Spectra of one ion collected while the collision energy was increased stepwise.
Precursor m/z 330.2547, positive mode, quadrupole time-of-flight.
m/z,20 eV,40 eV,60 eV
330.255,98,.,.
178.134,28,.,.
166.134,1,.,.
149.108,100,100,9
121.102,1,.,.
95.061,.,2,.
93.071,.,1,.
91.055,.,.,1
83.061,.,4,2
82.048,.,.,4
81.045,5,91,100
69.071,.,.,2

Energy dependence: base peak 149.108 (C9H13N2+) at low CE -> 81.045 (C4H5N2+) at high CE.
Adduct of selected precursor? [M+H]+. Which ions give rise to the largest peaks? 178.134 C10H16N3+, 149.108 C9H13N2+, 81.045 C4H5N2+. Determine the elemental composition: C20H31N3O. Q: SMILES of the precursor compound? c1cn(C2CCCC2)nc1CN1CC2(CCC2)C1C1CCOCC1. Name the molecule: 2-[(1-cyclopentyl-1H-pyrazol-3-yl)methyl]-1-(oxan-4-yl)-2-azaspiro[3.3]heptane.
